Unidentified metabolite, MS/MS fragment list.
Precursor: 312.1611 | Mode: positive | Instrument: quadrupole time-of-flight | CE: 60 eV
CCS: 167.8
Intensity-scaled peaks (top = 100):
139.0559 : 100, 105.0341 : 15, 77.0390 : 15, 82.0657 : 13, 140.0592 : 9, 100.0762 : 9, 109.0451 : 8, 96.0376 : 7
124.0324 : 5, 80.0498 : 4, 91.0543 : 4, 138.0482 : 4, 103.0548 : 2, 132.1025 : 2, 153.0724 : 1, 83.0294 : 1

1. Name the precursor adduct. [M+H]+
2. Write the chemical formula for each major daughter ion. 139.0559 C8H8FO+, 124.0324 C7H5FO+, 109.0451 C7H6F+, 100.0762 C5H10NO+, 96.0376 C6H5F+, 82.0657 C5H8N+, 80.0498 C5H6N+, 77.0390 C6H5+
3. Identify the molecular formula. C16H22FNO4
4. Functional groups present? amide, alcohol, methoxy, benzene ring, pyrrolidine, aryl fluoride
5. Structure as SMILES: COc1ccc(CCC(=O)N2CC(OC)CC2CO)cc1F
